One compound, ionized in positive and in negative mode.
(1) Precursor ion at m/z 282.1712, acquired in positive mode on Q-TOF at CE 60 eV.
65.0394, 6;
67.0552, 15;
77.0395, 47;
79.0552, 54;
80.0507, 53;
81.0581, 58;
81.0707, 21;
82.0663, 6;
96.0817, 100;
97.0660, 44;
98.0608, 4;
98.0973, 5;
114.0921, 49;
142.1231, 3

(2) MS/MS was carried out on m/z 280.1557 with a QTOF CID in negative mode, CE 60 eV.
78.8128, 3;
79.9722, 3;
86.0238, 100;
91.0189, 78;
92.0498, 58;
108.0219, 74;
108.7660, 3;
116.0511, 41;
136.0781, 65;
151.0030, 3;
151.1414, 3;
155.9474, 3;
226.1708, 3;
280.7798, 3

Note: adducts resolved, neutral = 281.1639 from 282.1712 as [M+H]+; 281.1630 from 280.1557 as [M-H]-.
Which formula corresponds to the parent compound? C15H23NO4. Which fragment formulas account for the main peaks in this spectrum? from the [M+H]+ precursor, 114.0921 C6H12NO+, 96.0817 C6H10N+, 81.0581 C5H7N+, 80.0507 C5H6N+, 79.0552 C6H7+. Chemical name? 1-(cyclopent-3-ene-1-amido)-3-ethoxy-2,2-dimethylcyclobutane-1-carboxylic acid. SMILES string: C1(C(=O)NC2(C(=O)O)CC(OCC)C2(C)C)CC=CC1.
